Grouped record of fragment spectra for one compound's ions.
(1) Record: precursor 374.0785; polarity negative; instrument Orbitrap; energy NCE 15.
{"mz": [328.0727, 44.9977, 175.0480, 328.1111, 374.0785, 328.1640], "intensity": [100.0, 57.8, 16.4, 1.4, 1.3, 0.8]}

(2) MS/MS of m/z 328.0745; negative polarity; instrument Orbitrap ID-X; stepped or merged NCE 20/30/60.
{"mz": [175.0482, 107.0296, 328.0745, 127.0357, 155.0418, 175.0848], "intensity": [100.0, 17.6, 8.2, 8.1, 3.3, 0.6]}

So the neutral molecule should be 329.0803 from 374.0785 as [M+HCOO]-, 329.0818 from 328.0745 as [M-H]-.
Which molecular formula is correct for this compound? C14H14F3N3OS. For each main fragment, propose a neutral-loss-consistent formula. from the [M-H]- precursor, 175.0482 C7H6F3N2-. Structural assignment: O=C(NCCn1nc(C(F)(F)F)cc1C1CC1)c1ccsc1.
